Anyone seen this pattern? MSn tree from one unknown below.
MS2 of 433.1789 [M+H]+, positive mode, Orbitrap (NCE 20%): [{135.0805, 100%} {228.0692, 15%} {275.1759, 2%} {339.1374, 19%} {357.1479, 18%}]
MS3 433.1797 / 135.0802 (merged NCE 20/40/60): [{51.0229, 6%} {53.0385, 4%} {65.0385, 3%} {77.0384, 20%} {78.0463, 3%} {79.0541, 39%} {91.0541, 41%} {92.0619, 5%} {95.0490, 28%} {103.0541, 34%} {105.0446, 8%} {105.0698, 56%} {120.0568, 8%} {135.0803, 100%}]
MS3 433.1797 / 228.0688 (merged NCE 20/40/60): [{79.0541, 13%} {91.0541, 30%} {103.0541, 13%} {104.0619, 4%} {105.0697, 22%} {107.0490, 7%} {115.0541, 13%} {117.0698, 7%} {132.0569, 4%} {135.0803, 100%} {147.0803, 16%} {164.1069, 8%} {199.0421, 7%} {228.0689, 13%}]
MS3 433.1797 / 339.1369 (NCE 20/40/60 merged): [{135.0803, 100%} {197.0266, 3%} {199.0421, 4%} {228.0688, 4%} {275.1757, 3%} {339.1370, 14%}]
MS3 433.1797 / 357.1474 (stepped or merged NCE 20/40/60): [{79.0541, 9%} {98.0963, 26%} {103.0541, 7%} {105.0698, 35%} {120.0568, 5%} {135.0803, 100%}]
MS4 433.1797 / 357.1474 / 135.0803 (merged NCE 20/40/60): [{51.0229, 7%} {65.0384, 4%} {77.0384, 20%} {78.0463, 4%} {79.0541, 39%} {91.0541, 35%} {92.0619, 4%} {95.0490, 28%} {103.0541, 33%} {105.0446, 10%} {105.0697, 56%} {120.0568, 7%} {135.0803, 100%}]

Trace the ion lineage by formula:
C22H29N2O5S+, minus C13H18N2O4S gives C9H11O+
C22H29N2O5S+, minus C12H15NO2 gives C10H14NO3S+
C22H29N2O5S+, minus C6H6O gives C16H23N2O4S+
C22H29N2O5S+, minus C6H4 gives C16H25N2O5S+, minus C7H14N2O4S gives C9H11O+
What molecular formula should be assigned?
C22H28N2O5S
Candidate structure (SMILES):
COc1ccc(CCS(=O)(=O)NCC2CCN(C(=O)Oc3ccccc3)CC2)cc1
